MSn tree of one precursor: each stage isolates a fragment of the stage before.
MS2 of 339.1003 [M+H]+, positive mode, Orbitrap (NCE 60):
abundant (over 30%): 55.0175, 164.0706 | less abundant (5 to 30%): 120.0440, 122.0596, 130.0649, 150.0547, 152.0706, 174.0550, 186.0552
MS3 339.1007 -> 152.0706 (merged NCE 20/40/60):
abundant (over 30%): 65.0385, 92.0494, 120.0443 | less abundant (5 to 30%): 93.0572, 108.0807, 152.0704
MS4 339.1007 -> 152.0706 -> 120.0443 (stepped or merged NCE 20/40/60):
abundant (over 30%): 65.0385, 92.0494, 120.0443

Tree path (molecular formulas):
C15H19N2O5S+ -(C7H9NO3S)-> C8H10NO2+ -(CH4O)-> C7H6NO+
1. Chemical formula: C15H18N2O5S
2. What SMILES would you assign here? COC(=O)c1ccc(NC(=O)C2CN(S(=O)(=O)C3CC3)C2)cc1
